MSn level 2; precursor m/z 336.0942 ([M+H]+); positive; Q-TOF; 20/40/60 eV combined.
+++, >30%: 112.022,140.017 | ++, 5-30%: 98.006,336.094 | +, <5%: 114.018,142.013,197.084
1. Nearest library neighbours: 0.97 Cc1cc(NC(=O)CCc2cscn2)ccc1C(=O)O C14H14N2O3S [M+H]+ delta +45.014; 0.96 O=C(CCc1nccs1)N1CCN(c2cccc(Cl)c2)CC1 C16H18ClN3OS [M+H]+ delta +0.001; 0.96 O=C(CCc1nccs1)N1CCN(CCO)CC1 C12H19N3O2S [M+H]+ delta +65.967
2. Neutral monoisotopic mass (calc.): 335.0859
3. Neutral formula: C16H18ClN3OS
4. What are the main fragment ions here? 140.017 C6H6NOS+; 112.022 C5H6NS+; 98.006 C4H4NS+
5. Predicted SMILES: O=C(CCc1nccs1)N1CCN(c2ccc(Cl)cc2)CC1
